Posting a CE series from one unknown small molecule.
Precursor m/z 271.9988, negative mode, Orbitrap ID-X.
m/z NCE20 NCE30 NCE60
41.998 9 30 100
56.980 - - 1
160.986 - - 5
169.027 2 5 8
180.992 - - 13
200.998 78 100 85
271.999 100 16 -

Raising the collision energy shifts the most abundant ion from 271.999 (C11H5F3NO2S-) to 41.998 (CNO-).
{"adduct": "[M-H]-", "formula": "C11H6F3NO2S", "class": "Benzenoids > Benzene and substituted derivatives > Trifluoromethylbenzenes", "name": "TCS-PIM-1-4a", "smiles": "O=C1NC(=O)C(=Cc2cccc(C(F)(F)F)c2)S1"}
